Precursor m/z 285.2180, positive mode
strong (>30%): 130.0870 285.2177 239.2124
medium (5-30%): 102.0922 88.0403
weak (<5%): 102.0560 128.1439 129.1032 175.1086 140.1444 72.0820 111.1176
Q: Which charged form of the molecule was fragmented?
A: [M+H]+
Q: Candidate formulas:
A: C15H28N2O3 (+2.6 ppm), C13H25FN6 (-6.2 ppm), C15H28F4 (-7.0 ppm), C8H25FN8O2 (+8.0 ppm)
Q: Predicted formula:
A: C15H28N2O3
Q: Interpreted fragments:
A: 239.2124 C14H27N2O+, 130.0870 C6H12NO2+, 102.0922 C5H12NO+, 102.0560 C4H8NO2+, 88.0403 C3H6NO2+
Q: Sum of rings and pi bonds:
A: 3
Q: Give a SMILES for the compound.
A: CCCN(CC(=O)O)CC(=O)NC1CCCC(C)C1C
Q: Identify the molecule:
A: 2-({[(2,3-dimethylcyclohexyl)carbamoyl]methyl}(propyl)amino)acetic acid
Q: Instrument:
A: Bruker timsTOF Pro 2
Q: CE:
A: 20/40/60 eV combined
Q: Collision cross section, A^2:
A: 176.7
